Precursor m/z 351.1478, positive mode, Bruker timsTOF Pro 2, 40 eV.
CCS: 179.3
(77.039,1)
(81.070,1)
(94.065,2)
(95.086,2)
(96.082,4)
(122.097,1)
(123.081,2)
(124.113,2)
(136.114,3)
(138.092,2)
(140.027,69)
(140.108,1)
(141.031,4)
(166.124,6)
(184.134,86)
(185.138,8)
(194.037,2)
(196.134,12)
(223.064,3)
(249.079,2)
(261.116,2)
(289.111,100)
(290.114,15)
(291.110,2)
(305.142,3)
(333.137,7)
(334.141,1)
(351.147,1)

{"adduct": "[M+H]+", "neutral_mass": "350.1397", "candidate_formulas": "C18H23ClN2O3 (+2.3 ppm), C24H18N2O (-4.0 ppm), C12H23F4N2O3P (+6.5 ppm); 74 CHNOPSFCl formulas within 10 ppm", "formula": "C18H23ClN2O3", "fragments": "289.111 C16H18ClN2O+, 184.134 C10H18NO2+, 140.027 C7H7ClN+", "smiles": "O=C(O)CCC1CCCN(C2CCN(c3ccccc3Cl)C2=O)C1"}
